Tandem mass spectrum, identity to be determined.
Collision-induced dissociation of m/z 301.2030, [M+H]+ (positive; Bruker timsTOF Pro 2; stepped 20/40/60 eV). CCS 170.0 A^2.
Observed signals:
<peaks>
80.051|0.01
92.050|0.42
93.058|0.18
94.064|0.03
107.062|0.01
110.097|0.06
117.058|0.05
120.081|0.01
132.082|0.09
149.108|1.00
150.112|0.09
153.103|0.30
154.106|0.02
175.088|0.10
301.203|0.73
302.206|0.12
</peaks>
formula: C17H24N4O
smiles: c1(CN(C(=O)NC2CC23CCNCC3)C2CC2)ccccn1
